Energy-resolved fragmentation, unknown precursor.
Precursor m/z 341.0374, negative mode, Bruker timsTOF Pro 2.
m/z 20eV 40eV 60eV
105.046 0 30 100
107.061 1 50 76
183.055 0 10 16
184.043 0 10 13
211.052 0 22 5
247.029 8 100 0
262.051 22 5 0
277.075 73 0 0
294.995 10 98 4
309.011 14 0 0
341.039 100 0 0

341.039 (C14H14ClN2O4S-) rules the low-energy spectrum, and 105.046 (C6H5N2-) rules the high-energy one.
{"adduct": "[M-H]-", "fragments": "309.011 C13H10ClN2O3S-, 294.995 C12H8ClN2O3S-, 107.061 C6H7N2-, 105.046 C6H5N2-", "formula": "C14H15ClN2O4S", "smiles": "COc1cc(S(=O)(=O)Nc2cc(C)ccn2)c(OC)cc1Cl"}
